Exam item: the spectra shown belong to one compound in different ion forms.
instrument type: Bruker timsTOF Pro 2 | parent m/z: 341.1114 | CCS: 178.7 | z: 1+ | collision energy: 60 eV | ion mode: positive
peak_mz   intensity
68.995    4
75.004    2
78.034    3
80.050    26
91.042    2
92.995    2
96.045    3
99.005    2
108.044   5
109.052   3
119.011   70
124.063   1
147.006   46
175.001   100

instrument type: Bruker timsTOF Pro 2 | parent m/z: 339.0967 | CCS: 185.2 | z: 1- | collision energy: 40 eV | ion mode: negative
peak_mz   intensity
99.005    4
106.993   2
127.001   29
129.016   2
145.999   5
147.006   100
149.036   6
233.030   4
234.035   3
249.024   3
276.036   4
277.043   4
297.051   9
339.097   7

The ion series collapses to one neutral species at 340.1041 from 341.1114 as [M+H]+; 340.1040 from 339.0967 as [M-H]-.
{"formula": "C16H15F3N2O3", "fragments": "from the [M-H]- precursor, 297.051 C13H8F3N2O3-, 149.036 C7H5N2O2-, 147.006 C6H2F3O-, 145.999 C6HF3O-, 127.001 C6HF2O-", "smiles": "CCCOc1cc(CNC(=O)c2cc(F)c(F)c(O)c2F)ccn1", "name": "2,4,5-trifluoro-3-hydroxy-N-[(2-propoxypyridin-4-yl)methyl]benzamide"}
